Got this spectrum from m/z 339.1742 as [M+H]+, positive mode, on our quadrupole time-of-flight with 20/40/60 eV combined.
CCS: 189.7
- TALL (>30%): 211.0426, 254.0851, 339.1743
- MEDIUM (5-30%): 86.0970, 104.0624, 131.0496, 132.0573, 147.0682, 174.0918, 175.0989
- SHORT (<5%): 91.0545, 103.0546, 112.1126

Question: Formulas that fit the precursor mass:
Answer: C17H26N2O3S (+1.5 ppm), C15H28FO5P (+3.2 ppm), C16H31ClO3S (-3.9 ppm); 43 CHNOPSFCl formulas within 10 ppm
Question: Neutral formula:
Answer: C17H26N2O3S
Question: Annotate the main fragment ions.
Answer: 254.0851 C12H16NO3S+, 211.0426 C10H11O3S+, 175.0989 C11H13NO+, 174.0918 C11H12NO+, 132.0573 C9H8O+, 131.0496 C9H7O+, 104.0624 C8H8+, 86.0970 C5H12N+
Question: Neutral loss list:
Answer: C5H11N (piperidine) to 254.0851
Question: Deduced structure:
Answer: CCc1ccc(C(=O)NCCN2CCCCC2)cc1S(C)(=O)=O
